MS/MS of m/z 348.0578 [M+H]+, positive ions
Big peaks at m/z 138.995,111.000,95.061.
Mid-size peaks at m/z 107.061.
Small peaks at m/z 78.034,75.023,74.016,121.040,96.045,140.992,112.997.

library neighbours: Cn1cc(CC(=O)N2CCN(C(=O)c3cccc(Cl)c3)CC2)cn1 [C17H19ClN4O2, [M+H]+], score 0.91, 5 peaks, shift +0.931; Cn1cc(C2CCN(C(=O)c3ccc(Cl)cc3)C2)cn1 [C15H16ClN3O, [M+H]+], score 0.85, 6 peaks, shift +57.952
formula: C16H14ClN3O2S
fragments: 138.995 C7H4ClO+, 111.000 C6H4Cl+, 95.061 C5H7N2+
smiles: O=C(Nc1ccncc1)C1CSCN1C(=O)c1ccc(Cl)cc1
instrument: Bruker timsTOF Pro 2
collision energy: 60 eV
ccs: 186.6
